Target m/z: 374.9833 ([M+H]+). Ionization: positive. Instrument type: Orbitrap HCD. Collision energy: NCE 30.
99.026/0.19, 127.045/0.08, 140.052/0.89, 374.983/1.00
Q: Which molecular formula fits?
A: C13H15BrN2O2S2
Q: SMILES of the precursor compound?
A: Cc1nc(C)c(CCNS(=O)(=O)c2ccc(Br)cc2)s1
